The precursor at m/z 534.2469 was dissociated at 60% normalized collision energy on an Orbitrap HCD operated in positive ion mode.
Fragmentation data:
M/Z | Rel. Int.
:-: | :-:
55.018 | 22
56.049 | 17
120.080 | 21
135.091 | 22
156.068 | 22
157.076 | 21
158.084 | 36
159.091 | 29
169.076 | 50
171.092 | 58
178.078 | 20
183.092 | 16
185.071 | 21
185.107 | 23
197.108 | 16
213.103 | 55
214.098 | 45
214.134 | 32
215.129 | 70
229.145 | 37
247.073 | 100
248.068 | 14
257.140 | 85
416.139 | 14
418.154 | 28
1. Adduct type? [M+H]+
2. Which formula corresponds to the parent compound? C30H30F3N5O
3. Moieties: amide, secondary amine, aniline nitrogen, benzene ring, piperazine, pyrazole, trifluoromethyl
4. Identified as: ILK-IN-2
5. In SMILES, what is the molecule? CNC(=O)CCc1cc(-c2ccc(-c3ccc(C(F)(F)F)cc3)cc2)nn1-c1ccc(N2CCNCC2)cc1
